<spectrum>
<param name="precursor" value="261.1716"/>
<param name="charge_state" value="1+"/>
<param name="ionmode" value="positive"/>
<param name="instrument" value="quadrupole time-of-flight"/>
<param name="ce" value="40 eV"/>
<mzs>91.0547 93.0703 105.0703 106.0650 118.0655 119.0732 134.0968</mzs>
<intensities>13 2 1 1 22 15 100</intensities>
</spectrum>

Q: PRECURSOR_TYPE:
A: [M+H]+
Q: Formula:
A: C14H20N4O
Q: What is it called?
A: N,N-dimethyl-2-({methyl[(5-methyl-1,3,4-oxadiazol-2-yl)methyl]amino}methyl)aniline
Q: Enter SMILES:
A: Cc1nnc(CN(C)Cc2ccccc2N(C)C)o1
